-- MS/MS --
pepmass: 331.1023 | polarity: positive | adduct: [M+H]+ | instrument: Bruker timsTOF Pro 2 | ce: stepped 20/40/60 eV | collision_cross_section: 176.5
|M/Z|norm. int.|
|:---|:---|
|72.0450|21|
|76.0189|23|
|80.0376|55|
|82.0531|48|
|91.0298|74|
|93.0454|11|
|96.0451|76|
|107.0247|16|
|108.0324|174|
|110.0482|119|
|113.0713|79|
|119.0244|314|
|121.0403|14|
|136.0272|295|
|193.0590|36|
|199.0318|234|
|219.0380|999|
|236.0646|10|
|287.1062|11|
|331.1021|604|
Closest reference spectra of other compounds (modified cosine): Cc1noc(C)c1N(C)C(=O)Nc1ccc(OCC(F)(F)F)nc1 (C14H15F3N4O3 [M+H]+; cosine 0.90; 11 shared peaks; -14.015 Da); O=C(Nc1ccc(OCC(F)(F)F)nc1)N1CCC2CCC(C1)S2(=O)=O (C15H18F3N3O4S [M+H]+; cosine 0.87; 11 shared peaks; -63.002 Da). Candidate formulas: C13H13F3N4O3 (+3.2 ppm), C15H19FO5S (+3.9 ppm), C13H19N2O6P (-9.2 ppm), C13H25Cl2O3P (+9.7 ppm), C14H19ClN2O5 (-9.8 ppm); 74 CHNOPSFCl formulas within 10 ppm. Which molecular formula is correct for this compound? C13H13F3N4O3. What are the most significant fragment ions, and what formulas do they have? 219.0380 C8H6F3N2O2+; 199.0318 C8H5F2N2O2+; 136.0272 C6H4N2O2+; 119.0244 C6H3N2O+; 108.0324 C5H4N2O+. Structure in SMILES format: N(Cc1cc(C)no1)C(=O)Nc1ccc(OCC(F)(F)F)nc1.
